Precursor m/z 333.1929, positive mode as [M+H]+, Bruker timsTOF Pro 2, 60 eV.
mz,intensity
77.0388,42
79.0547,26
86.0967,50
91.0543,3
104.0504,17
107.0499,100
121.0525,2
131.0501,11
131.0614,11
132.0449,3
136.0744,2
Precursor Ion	C17H25N4O3+
Fragments	107.0499 C7H7O+; 104.0504 C7H6N+; 86.0967 C5H12N+; 79.0547 C6H7+; 77.0388 C6H5+
Diagnostic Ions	91.0543 = benzyl/tropylium; 77.0388 = phenyl
Formula	C17H24N4O3
Rdbe	8
Smiles	COc1ccccc1C(NC(=O)CN(C)C(C)C)c1noc(C)n1
